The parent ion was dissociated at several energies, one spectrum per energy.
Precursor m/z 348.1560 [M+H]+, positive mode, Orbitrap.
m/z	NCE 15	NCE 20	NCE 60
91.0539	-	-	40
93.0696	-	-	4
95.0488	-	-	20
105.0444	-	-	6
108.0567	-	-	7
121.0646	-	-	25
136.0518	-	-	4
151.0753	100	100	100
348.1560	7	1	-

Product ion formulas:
151.0753 C9H11O2+, 121.0646 C8H9O+, 95.0488 C6H7O+, 91.0539 C7H7+
Neutral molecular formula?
C17H21N3O5
SMILES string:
CCOC(=O)c1cc(C(=O)NCc2cc(OC)cc(OC)c2)nn1C
